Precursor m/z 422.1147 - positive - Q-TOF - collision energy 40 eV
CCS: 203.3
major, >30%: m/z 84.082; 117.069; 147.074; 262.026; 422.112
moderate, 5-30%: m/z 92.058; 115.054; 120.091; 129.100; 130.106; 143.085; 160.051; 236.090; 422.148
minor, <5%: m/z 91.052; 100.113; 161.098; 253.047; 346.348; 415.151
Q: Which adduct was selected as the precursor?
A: [M+Na]+
Q: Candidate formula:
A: C20H21N3O4S
Q: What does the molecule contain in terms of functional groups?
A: amide; benzene ring; pyridine; imidazole
Q: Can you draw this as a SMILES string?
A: CS(=O)(=O)c1nc(C(=O)NC2(c3ccccc3)CCOCC2)c2ccccn12
